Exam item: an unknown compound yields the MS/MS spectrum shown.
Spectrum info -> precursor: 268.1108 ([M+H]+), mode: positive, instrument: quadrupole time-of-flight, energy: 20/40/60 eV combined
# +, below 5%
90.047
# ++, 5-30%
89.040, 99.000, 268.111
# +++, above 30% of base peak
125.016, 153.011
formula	C14H18ClNO2
smiles	Cc1c(Cl)cccc1C(=O)NC(C)C1CCOC1
